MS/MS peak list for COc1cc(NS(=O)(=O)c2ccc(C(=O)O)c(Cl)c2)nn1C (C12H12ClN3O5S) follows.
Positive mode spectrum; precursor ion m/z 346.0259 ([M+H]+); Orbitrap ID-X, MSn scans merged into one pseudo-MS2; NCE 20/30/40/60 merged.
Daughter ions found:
intense [above 30% of base peak]:
70.029; 112.051; 126.066; 127.074; 346.026
moderate [5-30%]:
42.034; 43.018; 68.013; 84.044
faint [below 5%]:
41.026; 43.029; 52.018; 75.001; 204.032
